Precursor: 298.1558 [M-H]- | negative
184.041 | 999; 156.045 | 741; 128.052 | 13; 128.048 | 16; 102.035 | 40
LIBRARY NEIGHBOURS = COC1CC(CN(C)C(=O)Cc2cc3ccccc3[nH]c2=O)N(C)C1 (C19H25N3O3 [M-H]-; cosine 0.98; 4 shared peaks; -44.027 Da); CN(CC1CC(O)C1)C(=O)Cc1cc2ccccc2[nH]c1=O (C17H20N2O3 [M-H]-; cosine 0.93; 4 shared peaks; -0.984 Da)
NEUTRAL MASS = 299.1634
FORMULA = C17H21N3O2
SMILES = CNC1CCCN(C(=O)Cc2cc3ccccc3[nH]c2=O)C1
INSTRUMENT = Bruker timsTOF Pro 2
COLLISION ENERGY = 60 eV
CCS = 167.4
